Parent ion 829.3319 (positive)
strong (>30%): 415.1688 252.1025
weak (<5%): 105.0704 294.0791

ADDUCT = [2M+H]+
FORMULA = C22H26N2O4S
PRECURSOR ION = C44H53N4O8S2+
SMILES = O=S(C)(=O)C1CCCN(C(=O)c2ccc(C(=O)NCc3cccc(C)c3)cc2)C1
INSTRUMENT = Bruker timsTOF Pro 2
COLLISION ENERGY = stepped 20/40/60 eV
CCS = 274.4
